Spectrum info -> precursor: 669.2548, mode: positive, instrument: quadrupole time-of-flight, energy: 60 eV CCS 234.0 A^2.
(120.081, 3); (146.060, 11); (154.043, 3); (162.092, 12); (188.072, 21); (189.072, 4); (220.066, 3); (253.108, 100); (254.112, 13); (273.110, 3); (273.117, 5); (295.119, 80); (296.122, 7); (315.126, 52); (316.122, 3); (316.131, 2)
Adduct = [2M+H]+
Formula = C16H16F2N4O2
Fragments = 295.119 C16H15N4O2+, 253.108 C14H13N4O+, 146.060 C9H8NO+
Smiles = CC(=O)N1CCc2cc(C(=O)Nc3c(C(F)F)n[nH]c3C)ccc21
